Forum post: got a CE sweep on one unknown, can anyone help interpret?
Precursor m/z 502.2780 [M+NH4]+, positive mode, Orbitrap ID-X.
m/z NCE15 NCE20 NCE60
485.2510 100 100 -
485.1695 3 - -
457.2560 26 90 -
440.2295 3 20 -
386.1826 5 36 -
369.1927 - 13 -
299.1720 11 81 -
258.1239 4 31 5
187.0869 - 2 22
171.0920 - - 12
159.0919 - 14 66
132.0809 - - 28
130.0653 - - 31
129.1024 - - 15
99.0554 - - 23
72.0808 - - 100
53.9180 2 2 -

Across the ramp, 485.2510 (C24H33N6O5+) is the base peak at the low end and 72.0808 (C4H10N+) at the high end.
Formula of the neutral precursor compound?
C24H32N6O5
Chemical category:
Organic acids and derivatives > Carboxylic acids and derivatives > Amino acids, peptides, and analogues
Enter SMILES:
CC1NC(=O)CNC(=O)C(C(C)C)NC(=O)C(C)NC(=O)C(Cc2c[nH]c3ccccc23)NC1=O
What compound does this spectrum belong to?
9-(1H-indol-3-ylmethyl)-6,12-dimethyl-3-propan-2-yl-1,4,7,10,13-pentazacyclopentadecane-2,5,8,11,14-pentone
